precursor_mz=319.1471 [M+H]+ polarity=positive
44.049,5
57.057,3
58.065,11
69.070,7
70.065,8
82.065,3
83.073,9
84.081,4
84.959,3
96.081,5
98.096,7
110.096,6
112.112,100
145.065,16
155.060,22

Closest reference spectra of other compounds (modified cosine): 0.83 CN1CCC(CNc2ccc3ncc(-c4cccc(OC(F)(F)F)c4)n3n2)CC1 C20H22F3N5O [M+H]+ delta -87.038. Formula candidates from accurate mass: C17H22N2O2S (-1.2 ppm), C9H24ClFN6OS (-2.1 ppm), C12H25F2O5P (-3.0 ppm); 24 CHNOPSFCl formulas within 5 ppm. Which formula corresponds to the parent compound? C17H22N2O2S. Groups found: tertiary amine, sulfonamide, benzene ring, piperidine. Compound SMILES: CN1CCC(CNS(=O)(=O)c2cccc3ccccc23)CC1. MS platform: Orbitrap ID-X. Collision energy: NCE 60%.
